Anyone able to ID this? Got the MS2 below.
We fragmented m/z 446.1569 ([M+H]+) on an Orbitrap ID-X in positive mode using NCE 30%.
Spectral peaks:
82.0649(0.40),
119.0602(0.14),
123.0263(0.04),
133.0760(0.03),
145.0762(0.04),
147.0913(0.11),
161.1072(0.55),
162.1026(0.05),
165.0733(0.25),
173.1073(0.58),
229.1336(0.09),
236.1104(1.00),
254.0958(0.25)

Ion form [M+H]+; neutral M computed as 446.1569 - 1.0073 = 445.1496.
Mass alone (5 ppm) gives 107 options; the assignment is C22H27N3O3S2, error +0.5 ppm, RDBE 11.
Main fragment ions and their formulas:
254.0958 C11H16N3O2S+, loss of C11H12OS
236.1104 C13H18NOS+, loss of C9H10N2O2S
173.1073 C11H13N2+, loss of C11H15NO3S2
165.0733 C10H13S+, loss of C12H15N3O3S
161.1072 C10H13N2+, loss of C12H15NO3S2
Parts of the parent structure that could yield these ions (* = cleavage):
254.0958 *NCCN1c2ccccc2N(C2CC2)S1(=O)=O
236.1104 *CCNC(=O)Cc1ccc(SC(C)C)cc1
165.0733 *Cc1ccc(SC(C)C)cc1
What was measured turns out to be CC(C)Sc1ccc(CC(=O)NCCN2c3ccccc3N(C3CC3)S2(=O)=O)cc1, i.e. C22H27N3O3S2.
